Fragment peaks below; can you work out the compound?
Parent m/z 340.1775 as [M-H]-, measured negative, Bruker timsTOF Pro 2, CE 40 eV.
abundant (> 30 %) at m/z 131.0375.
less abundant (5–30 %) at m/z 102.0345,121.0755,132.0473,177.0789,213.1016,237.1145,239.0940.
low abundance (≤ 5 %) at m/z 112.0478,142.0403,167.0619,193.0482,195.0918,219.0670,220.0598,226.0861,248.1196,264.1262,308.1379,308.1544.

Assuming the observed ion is [M-H]-, M is 340.1775 + 1.0073 = 341.1848 Da.
Note: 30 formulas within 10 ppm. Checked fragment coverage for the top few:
C18H23N5O2 -1.2 ppm, 89%
C9H25FN9O2P -1.5 ppm, 88%
C15H24FN5O3 -4.5 ppm, 86%
C16H28N3O3P -6.0 ppm, 85%
C17H28ClN3O2 -6.5 ppm, 81%
Fragments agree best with C18H23N5O2, which has 10 rings plus double bonds and a -1.2 ppm error.
Working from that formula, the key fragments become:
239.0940 C13H11N4O-, loss of C5H11NO
213.1016 C13H13N2O-, loss of C5H9N3O
177.0789 C8H9N4O-, loss of C10H13NO
121.0755 C7H9N2-, loss of C11H13N3O2
102.0345 C7H4N-, loss of C11H18N4O2
Fragmentation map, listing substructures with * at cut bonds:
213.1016 *Oc1ccc(C#N)cc1CN1CCCCC1*
177.0789 *OCc1n[nH]c(C2CCCCN2*)n1
102.0345 *c1ccc(C#N)cc1*
So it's COCc1n[nH]c(C2CCCCN2Cc2cc(C#N)ccc2OC)n1, which fits C18H23N5O2.
